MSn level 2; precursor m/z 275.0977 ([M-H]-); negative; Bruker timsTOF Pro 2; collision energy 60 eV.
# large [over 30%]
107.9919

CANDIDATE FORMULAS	C14H22Cl2O (+0.7 ppm), C7H15F3N4O4 (+1.6 ppm), C13H16N4OS (+1.8 ppm), C8H11F3N8 (-3.3 ppm); 25 CHNOPSFCl formulas within 10 ppm
FORMULA	C13H16N4OS
FRAGMENTS	107.9919 C5H2NS-
SMILES	o1c(CC(C)(C)C)nnc1NCc1cc(C#N)cs1
